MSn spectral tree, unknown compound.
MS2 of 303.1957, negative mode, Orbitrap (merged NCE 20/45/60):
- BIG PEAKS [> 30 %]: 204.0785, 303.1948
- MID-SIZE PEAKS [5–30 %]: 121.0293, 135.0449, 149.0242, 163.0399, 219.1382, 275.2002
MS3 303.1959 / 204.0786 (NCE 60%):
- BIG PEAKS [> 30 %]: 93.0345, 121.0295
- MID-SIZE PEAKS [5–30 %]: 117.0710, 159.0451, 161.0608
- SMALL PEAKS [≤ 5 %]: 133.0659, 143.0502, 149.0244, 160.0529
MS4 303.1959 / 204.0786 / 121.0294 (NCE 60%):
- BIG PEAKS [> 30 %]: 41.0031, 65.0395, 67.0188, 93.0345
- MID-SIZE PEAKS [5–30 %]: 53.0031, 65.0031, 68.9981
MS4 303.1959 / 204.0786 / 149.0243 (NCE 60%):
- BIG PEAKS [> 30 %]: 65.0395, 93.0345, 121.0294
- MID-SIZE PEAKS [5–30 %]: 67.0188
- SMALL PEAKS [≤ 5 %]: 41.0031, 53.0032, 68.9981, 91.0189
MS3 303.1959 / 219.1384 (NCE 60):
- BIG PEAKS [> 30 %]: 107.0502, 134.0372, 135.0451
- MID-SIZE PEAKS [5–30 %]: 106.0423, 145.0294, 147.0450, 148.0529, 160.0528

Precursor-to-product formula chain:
C19H27O3-, minus C7H15 gives C12H12O3-, minus C5H7O gives C7H5O2-
C19H27O3-, minus C7H15 gives C12H12O3-, minus C4H7 gives C8H5O3-
C19H27O3-, minus C5H8O gives C14H19O2-
Which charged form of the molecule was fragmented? [M-H]-. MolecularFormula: C19H28O3. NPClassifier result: Polyketides > Aromatic polyketides. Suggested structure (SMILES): CCCCCCCc1c(O)cc(CC=C(C)C)c(O)c1C=O. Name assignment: Flavoglaucin. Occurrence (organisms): Aspergillus glaucus, Aspergillus ruber and others.
